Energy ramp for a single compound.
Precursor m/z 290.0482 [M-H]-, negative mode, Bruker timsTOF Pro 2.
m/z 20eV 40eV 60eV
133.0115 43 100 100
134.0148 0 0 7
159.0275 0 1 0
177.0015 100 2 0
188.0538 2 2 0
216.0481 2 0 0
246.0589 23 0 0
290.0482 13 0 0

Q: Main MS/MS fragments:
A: 246.0589 C13H12NO2S-, 133.0115 C8H5S-
Q: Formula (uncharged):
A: C14H13NO4S
Q: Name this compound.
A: 4-(1-benzothiophene-3-carbonyl)morpholine-3-carboxylic acid
Q: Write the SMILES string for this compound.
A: O=C(O)C1COCCN1C(=O)c1csc2ccccc12
